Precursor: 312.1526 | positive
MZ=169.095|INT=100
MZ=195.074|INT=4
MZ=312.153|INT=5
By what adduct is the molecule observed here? [M+H]+
exact_mass_neutral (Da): 311.1457
State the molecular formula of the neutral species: C12H20F3N3O3
Give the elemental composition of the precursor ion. C12H21F3N3O3+
Annotate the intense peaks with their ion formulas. 195.074 C7H10F3N2O+, 169.095 C6H12F3N2+
Output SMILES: O=C(NCC1COCCO1)N1CCN(CC(F)(F)F)CC1
MS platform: Orbitrap ID-X
Energy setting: NCE 20%
